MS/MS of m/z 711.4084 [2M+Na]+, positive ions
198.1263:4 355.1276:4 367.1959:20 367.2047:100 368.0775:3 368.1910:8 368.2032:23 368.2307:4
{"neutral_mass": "344.2100", "formula": "C20H28N2O3", "fragments": "198.1263 C12H17NNa+", "groups": "amide; alcohol; tertiary amine; benzene ring; morpholine", "smiles": "CN(CC(O)CN1CCOCC1)C(=O)C1CC12CCc1ccccc12", "instrument": "Bruker timsTOF Pro 2", "collision_energy": "20/40/60 eV combined", "ccs": "281.2"}
